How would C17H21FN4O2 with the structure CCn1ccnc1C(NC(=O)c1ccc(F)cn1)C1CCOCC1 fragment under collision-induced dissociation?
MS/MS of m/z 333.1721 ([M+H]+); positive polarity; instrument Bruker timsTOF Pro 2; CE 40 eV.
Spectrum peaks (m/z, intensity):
82.0536: 3; 97.0736: 4; 109.0770: 7; 110.0848: 7; 135.0926: 7; 147.0929: 5; 148.0999: 3; 161.1084: 7; 163.1236: 100; 165.1398: 5; 173.1083: 3; 175.1238: 23; 193.1342: 34
